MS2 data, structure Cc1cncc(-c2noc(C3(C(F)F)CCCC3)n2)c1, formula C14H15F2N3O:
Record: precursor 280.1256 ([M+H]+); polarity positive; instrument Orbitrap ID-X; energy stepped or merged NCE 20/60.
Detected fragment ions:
280.126(100) "C14H16F2N3O+"
228.113(2) "C13H14N3O+"
201.090(6) "C11H11N3O+"
135.055(66) "C7H7N2O+"
134.071(3) "C7H8N3+"
119.060(27) "C7H7N2+"
93.057(3) "C6H7N+"
